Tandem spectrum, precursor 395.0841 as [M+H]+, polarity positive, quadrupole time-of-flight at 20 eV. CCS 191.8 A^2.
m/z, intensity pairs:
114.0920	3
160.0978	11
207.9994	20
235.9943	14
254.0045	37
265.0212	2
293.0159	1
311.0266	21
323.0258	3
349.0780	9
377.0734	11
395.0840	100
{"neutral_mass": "394.0754", "precursor_ion": "C18H20ClN2O4S+", "neutral_losses": "H2O (water) to 377.0734; CH2O2 (formic acid (or H2O + CO)) to 349.0780", "formula": "C18H19ClN2O4S", "rdbe": "10", "groups": "carboxylic acid, amide, benzene ring, thiazole, aryl chloride", "smiles": "O=C(O)CN(C(=O)Cc1csc(-c2ccccc2Cl)n1)C1CCOCC1", "name": "2-{2-[2-(2-chlorophenyl)-1,3-thiazol-4-yl]-N-(oxan-4-yl)acetamido}acetic acid"}
